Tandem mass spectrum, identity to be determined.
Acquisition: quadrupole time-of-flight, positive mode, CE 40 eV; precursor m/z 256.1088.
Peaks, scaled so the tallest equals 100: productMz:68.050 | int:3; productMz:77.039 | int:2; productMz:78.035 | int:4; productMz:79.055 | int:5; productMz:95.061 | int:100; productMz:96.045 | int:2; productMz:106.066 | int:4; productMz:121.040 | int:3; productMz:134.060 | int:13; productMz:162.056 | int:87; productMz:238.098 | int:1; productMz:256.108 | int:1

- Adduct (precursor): [M+H]+
- Molecular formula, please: C14H13N3O2
- SMILES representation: O=C(Nc1cccnc1)c1cc2c([nH]c1=O)CCC2
